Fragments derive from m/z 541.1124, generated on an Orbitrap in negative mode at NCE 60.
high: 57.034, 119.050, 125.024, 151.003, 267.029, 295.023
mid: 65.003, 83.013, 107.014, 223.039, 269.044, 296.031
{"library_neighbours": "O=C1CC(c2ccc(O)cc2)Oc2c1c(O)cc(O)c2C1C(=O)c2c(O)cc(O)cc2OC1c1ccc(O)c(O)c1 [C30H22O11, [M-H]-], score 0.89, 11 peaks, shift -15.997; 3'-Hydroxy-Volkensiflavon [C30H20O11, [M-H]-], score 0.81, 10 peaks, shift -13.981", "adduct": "[M-H]-", "candidate_formulas": "C32H16F2N4O3 (+1.2 ppm), C16H28Cl2F3N6O5P (+1.6 ppm), C30H22O10 (-3.0 ppm), C21H19ClN10O6 (+3.5 ppm); 355 CHNOPSFCl formulas within 5 ppm", "formula": "C30H22O10", "class": "Biflavonoids and polyflavonoids", "np_class": "Shikimates and Phenylpropanoids > Flavonoids", "smiles": "O=C1CC(c2ccc(O)cc2)Oc2c1c(O)cc(O)c2C1C(=O)c2c(O)cc(O)cc2OC1c1ccc(O)cc1"}
